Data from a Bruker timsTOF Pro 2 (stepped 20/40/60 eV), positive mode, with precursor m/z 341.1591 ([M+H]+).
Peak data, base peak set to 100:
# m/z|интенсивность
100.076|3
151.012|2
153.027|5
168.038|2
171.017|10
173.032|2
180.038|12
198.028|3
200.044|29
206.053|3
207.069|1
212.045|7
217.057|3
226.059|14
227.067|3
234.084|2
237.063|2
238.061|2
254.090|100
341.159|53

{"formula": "C16H19F3N4O", "smiles": "C1COCCN1CC1CCCN1c1nc(C(F)(F)F)ccc1C#N", "name": "2-{2-[(morpholin-4-yl)methyl]pyrrolidin-1-yl}-6-(trifluoromethyl)pyridine-3-carbonitrile"}
